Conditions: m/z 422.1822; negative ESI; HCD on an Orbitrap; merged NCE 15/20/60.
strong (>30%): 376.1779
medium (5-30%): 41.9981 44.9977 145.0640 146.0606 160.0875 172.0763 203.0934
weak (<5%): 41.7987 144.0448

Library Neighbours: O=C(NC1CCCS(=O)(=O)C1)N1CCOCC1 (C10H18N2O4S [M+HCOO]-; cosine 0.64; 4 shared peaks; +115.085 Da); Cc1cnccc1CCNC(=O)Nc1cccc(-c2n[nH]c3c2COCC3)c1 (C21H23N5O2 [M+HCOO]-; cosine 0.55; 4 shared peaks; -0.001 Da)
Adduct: [M+HCOO]-
Formula: C21H23N5O2
Fragments: 376.1779 C21H22N5O2-, 203.0934 C10H11N4O-, 172.0763 C11H10NO-, 160.0875 C9H10N3-, 146.0606 C9H8NO-, 145.0640 C8H7N3-, 41.9981 CNO-
Rdbe: 13
Smiles: Cc1nc2c(cc1C(=O)NC(C)c1ccc3c(c1)CCC(=O)N3)c(C)nn2C
